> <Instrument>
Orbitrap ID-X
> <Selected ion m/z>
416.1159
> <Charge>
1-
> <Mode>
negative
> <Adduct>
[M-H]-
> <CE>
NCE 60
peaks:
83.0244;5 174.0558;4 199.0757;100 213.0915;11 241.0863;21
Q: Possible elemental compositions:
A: C12H22F2N5O7P (+1.6 ppm), C15H27ClF2N3O2PS (+3.3 ppm), C21H23NO6S (-3.4 ppm), C9H21ClF5N9S (-4.2 ppm); 88 CHNOPSFCl formulas within 5 ppm
Q: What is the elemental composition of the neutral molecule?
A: C21H23NO6S
Q: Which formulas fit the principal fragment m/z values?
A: 241.0863 C15H13O3-; 213.0915 C14H13O2-; 199.0757 C13H11O2-
Q: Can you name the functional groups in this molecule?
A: amide; sulfone; benzene ring; furan
Q: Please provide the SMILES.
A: Cc1coc2c1c(C)cc1oc(=O)c(CC(=O)NC3(C)CCS(=O)(=O)C3)c(C)c12
